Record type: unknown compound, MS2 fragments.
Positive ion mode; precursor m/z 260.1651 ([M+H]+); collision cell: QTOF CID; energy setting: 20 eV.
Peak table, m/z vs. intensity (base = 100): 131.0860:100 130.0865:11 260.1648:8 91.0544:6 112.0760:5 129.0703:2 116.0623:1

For [M+H]+ the neutral molecule weighs 260.1651 - 1.0073 = 259.1578.
Neutral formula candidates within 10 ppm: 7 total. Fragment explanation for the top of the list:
C9H21N7S -0.4 ppm, 5%
C13H22FNO3 -2.1 ppm, 13%
C16H21NO2 +2.3 ppm, 100%
C6H19F2N7O2 +3.8 ppm, 6%
C9H18FN7O +8.2 ppm, 91%
Most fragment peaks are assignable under C16H21NO2, so it is kept (+2.3 ppm, RDBE 7).
Interpreting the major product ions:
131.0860 C10H11+, loss of C6H11NO2
130.0865 C6H12NO2+, loss of C10H10
112.0760 C6H10NO+, loss of C10H12O
91.0544 C7H7+, loss of C9H15NO2; benzyl/tropylium
Possible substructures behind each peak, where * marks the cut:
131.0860 *CC1CC1c1ccccc1
130.0865 *N(C)C1CC(C(=O)O)C1
112.0760 *C(=O)C1CC(N(*)C)C1
91.0544 *C(*)c1ccccc1
What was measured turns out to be CN(CC1CC1c1ccccc1)C1CC(C(=O)O)C1, i.e. C16H21NO2.
